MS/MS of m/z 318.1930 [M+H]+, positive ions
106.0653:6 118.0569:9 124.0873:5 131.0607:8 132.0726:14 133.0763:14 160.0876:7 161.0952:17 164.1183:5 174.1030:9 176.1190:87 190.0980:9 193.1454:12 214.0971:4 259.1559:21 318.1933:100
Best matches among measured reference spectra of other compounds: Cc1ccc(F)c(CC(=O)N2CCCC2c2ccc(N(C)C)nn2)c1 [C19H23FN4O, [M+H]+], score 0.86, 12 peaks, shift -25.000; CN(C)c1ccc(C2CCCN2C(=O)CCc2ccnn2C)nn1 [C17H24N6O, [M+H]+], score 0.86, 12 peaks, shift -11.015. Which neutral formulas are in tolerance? C16H23N5O2 (+1.7 ppm), C11H24ClN9 (+4.4 ppm), C11H21F2N9 (-9.7 ppm); 15 CHNOPSFCl formulas within 10 ppm. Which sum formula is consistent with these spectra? C16H23N5O2. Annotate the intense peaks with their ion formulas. 259.1559 C14H19N4O+, 193.1454 C10H17N4+, 190.0980 C10H12N3O+, 176.1190 C10H14N3+, 133.0763 C8H9N2+. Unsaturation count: 8. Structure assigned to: 1-(3-{2-[6-(dimethylamino)pyridazin-3-yl]pyrrolidine-1-carbonyl}azetidin-1-yl)ethan-1-one. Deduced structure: CC(=O)N1CC(C(=O)N2CCCC2c2ccc(N(C)C)nn2)C1. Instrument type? Bruker timsTOF Pro 2. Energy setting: 20/40/60 eV combined. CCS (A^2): 167.0.
